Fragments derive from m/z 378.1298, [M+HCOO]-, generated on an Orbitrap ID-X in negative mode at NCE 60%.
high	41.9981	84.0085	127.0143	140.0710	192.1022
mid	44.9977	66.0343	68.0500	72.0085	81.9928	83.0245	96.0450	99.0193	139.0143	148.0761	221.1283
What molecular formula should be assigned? C16H19N3O5. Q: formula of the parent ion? C17H20N3O7-. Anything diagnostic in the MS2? 41.9981 = cyanate. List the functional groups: amide, piperidine, pyrrolidine. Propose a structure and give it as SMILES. O=C(NC1C2CN(C(=O)c3coc(=O)[nH]3)CC21)C1CC2CCC1O2.
